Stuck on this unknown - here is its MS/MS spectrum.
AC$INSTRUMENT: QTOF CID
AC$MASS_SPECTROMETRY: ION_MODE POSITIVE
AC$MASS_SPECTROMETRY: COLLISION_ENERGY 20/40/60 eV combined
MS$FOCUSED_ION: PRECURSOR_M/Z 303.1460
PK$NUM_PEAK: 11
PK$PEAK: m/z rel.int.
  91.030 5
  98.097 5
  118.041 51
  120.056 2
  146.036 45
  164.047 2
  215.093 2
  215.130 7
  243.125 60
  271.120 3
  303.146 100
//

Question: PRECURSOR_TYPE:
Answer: [M+H]+
Question: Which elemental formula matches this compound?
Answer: C15H18N4O3
Question: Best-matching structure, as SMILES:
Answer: COC(=O)C1CC(C)CCN1C(=O)c1ccnc2[nH]cnc12
